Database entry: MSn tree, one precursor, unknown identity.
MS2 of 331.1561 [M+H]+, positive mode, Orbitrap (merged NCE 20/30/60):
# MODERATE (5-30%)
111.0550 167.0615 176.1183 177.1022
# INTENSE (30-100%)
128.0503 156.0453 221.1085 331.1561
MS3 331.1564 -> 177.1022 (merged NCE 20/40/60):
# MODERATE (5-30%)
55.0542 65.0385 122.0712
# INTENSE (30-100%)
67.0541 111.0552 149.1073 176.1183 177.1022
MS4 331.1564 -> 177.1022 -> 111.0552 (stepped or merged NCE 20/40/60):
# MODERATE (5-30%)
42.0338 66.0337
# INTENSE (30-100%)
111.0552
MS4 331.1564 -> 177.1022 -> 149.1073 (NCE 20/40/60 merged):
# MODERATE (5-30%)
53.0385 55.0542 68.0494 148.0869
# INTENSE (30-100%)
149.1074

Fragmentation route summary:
C17H20FN4O2+ -(C7H7FN2O)-> C10H13N2O+ -(C5H6)-> C5H7N2O+
C17H20FN4O2+ -(C7H7FN2O)-> C10H13N2O+ -(CO)-> C9H13N2+
{"formula": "C17H19FN4O2", "smiles": "Cc1ccc(OCC2CCN(C(=O)c3cc(C)c(F)cn3)C2)nn1"}
